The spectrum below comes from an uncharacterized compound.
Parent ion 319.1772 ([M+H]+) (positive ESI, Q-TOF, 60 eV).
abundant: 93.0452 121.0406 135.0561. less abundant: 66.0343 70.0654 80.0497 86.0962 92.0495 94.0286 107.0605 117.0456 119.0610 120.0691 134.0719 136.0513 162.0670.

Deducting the [M+H]+ adduct from the precursor gives 319.1772 - 1.0073 = 318.1699 Da.
Candidates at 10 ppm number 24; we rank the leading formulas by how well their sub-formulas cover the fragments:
C16H22N4O3 +2.3 ppm, 96%
C9H22N10OS +0.1 ppm, 90%
C10H23N8O2P +5.5 ppm, 90%
Record: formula C16H22N4O3; mass accuracy +2.3 ppm; RDBE 8; chosen by fragment support.
My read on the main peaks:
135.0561 C7H7N2O+, loss of C9H16N2O2
134.0719 C7H8N3+, loss of C9H15NO3
121.0406 C6H5N2O+, loss of C10H18N2O2
119.0610 C7H7N2+, loss of C9H16N2O3
93.0452 C5H5N2+, loss of C11H18N2O3
Possible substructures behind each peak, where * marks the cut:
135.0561 *c1cn(*)nc1-c1ccco1
Note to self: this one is CCC1CN(C(=O)Nc2cn(C)nc2-c2ccco2)CCCO1, C16H22N4O3.
